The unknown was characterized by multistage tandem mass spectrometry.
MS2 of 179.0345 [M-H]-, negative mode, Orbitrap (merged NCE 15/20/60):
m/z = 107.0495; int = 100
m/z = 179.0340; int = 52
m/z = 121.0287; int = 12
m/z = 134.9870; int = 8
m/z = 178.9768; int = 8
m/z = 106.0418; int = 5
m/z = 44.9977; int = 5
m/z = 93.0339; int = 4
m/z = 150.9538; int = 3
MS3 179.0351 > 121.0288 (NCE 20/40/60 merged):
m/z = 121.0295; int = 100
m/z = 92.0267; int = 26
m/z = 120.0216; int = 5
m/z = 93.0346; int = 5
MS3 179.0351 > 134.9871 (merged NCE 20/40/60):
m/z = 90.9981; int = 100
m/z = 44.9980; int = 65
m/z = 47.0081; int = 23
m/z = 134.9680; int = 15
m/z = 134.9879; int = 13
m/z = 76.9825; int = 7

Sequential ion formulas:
C9H7O4- -(C2H2O2)-> C7H5O2-
FORMULA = C9H8O4
CLASS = Benzenoids > Benzene and substituted derivatives
SMILES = O=C(O)C(O)=Cc1ccc(O)cc1
NAME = 2-Hydroxy-3-(4-hydroxy-phenyl)-propenoic acid
REPORTED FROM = Haliclona cymaeformis, Ceratodictyon spongiosum
